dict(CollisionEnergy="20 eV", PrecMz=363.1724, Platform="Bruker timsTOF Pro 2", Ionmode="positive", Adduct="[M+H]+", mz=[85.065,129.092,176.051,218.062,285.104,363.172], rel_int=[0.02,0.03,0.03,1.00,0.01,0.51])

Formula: C19H23FN2O4
Rdbe: 9
Smiles: CCOC1CC(NC(=O)CCc2ncc(-c3ccccc3F)o2)C1OC
